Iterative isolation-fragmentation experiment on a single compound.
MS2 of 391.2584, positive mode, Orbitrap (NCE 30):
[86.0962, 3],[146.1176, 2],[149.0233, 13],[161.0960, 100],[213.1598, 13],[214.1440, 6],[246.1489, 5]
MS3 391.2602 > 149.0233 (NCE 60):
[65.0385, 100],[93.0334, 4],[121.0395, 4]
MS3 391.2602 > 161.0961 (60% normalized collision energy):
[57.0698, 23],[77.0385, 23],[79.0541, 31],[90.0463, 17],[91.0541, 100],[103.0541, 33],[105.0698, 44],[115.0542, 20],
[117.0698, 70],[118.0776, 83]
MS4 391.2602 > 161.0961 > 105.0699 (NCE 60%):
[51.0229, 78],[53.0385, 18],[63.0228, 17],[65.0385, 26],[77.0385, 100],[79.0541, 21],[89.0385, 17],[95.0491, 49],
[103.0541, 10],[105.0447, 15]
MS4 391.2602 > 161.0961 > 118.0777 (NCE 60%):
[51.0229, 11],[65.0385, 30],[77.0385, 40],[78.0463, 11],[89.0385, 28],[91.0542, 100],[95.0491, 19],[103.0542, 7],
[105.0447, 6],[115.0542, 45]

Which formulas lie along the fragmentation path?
C22H35N2O4+ -(C11H22N2O3)-> C11H13O+ -(C3H4O)-> C8H9+
C22H35N2O4+ -(C11H22N2O3)-> C11H13O+ -(C2H3O)-> C9H10+
Adduct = [M+H]+
Formula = C22H34N2O4
Smiles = COC(=O)C(CC(C)C)NC(=O)CCCNC(=O)c1ccc(C(C)(C)C)cc1
